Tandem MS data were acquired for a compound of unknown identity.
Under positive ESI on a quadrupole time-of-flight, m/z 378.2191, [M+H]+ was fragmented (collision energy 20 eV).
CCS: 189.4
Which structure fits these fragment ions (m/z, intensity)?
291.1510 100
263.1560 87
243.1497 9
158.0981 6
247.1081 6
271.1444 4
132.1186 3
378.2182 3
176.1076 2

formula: C20H28FN3O3
groups: amide; urea; benzene ring; morpholine
smiles: c1ccccc1C(NC(=O)N1CCCCC(C)(F)C1)C(=O)N1CCOCC1
